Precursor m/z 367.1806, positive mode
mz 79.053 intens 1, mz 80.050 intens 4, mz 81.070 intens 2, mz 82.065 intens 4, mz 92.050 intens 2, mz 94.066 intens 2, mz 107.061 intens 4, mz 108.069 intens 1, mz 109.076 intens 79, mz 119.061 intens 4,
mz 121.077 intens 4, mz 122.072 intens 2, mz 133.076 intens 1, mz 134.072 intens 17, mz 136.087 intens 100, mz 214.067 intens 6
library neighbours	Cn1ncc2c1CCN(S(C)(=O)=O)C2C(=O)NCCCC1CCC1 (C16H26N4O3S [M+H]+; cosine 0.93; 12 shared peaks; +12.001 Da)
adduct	[M+H]+
neutral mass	366.1726
formula	C17H26N4O3S
fragments	136.087 C7H10N3+; 134.072 C7H8N3+; 121.077 C7H9N2+; 119.061 C7H7N2+; 109.076 C6H9N2+; 107.061 C6H7N2+; 82.065 C5H8N+; 80.050 C5H6N+
smiles	C(=O)(NCC1(CC2CC2)CC1)C1c2cnn(C)c2CCN1S(C)(=O)=O
instrument	Bruker timsTOF Pro 2
collision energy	60 eV
ccs	190.7
